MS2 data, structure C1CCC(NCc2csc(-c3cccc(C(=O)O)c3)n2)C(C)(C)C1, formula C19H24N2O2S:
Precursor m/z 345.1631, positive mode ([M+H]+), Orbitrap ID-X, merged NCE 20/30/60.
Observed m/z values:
```
> 44.9793|8
> 55.0541|9 = C4H7+
> 69.0696|41 = C5H9+
> 70.9948|51
> 111.1165|14 = C8H15+
> 218.0269|100 = C11H8NO2S+
> 235.0535|58 = C11H11N2O2S+
> 345.1630|32 = C19H25N2O2S+
```
